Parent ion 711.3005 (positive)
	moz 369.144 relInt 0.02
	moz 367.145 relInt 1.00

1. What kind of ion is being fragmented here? [2M+Na]+
2. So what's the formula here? C19H24N2O2S
3. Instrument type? Bruker timsTOF Pro 2
4. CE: 20/40/60 eV combined
